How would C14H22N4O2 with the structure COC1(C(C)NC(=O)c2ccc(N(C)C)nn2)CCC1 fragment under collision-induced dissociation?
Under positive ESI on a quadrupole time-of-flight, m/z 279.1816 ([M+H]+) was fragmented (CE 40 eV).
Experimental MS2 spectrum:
strong, above 30% of base peak: [150.0667 122.0603 94.0654]
medium, 5-30%: [167.0933 95.0606 93.0451 81.0697 79.0418]
